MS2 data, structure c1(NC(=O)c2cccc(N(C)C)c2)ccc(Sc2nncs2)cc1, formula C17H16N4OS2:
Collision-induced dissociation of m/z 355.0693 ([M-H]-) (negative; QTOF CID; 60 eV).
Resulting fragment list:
150.0013:100[C7H4NOS-] 162.0270:18 280.0546:11
